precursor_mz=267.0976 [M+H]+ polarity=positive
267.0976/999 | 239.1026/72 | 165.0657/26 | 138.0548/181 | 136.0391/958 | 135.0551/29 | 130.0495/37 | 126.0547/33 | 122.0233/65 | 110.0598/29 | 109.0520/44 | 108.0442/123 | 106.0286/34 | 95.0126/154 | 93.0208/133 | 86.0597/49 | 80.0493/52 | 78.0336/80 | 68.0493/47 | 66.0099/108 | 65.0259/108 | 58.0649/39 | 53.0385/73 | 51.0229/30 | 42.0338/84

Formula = C12H14N2O5
Smiles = C1(C(=O)O)CN(C(=O)c2ccc(OC)nc2)CCO1
Instrument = Orbitrap ID-X, MSn scans merged into one pseudo-MS2
Collision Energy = merged NCE 20/40/45/60
